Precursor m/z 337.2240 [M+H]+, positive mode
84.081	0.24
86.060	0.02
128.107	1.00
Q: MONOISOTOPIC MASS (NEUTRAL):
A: 336.2161
Q: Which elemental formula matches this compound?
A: C17H28N4O3
Q: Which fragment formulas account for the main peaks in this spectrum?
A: 128.107 C7H14NO+, 84.081 C5H10N+
Q: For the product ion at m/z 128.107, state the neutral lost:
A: C10H15N3O2
Q: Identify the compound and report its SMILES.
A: Cn1cc(C2CN(C(=O)C(C)(C)N3CCOCC3)CC2CO)cn1
Q: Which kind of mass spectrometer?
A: Bruker timsTOF Pro 2
Q: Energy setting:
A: 60 eV
Q: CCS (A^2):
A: 185.1
